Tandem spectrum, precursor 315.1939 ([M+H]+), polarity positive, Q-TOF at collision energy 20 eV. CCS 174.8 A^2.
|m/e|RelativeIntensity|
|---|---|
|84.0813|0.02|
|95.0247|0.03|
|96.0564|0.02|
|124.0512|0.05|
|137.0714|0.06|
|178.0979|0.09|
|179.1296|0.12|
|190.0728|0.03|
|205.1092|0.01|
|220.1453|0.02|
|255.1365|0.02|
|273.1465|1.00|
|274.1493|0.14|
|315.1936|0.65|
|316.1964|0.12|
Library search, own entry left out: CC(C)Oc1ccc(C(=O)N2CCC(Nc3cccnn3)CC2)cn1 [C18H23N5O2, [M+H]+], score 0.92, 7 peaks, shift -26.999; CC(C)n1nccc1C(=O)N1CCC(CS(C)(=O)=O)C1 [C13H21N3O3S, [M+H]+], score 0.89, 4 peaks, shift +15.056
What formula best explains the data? C16H22N6O
What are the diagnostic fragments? 84.0813 = tetrahydropyridinium (piperidine type)
Proposed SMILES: CC(C)n1nccc1C(=O)N1CCC(Nc2cccnn2)CC1
